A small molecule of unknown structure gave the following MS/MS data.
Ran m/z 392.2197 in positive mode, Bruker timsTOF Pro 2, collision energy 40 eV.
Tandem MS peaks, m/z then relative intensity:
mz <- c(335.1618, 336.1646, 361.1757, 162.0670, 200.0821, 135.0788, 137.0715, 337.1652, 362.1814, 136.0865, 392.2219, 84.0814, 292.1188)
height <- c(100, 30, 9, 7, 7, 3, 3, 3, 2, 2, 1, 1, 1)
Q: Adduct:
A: [M+H]+
Q: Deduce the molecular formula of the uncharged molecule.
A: C21H25N7O
Q: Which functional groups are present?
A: amide; tertiary amine; pyridine; piperazine; pyrazole
Q: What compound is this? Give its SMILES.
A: Cc1cc(C)n(-c2ccc(C(=O)Nc3ccc(N4CCN(C)CC4)nc3)cn2)n1
